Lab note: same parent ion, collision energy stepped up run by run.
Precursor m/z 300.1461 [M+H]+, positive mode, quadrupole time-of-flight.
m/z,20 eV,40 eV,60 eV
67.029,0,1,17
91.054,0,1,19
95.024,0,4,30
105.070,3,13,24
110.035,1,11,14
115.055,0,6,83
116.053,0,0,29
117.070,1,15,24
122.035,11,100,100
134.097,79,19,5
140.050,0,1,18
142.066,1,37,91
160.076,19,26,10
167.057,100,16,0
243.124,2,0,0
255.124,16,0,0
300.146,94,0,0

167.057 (C6H7N4O2+) rules the low-energy spectrum, and 122.035 (C5H4N3O+) rules the high-energy one.
Question: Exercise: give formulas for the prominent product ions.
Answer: 255.124 C14H15N4O+; 167.057 C6H7N4O2+; 160.076 C10H10NO+; 142.066 C10H8N+; 140.050 C10H6N+; 134.097 C9H12N+; 122.035 C5H4N3O+; 117.070 C9H9+
Question: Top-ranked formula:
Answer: C15H17N5O2
Question: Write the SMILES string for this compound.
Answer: NC(=O)Cn1cc(NC(=O)N2CCc3ccccc3C2)cn1
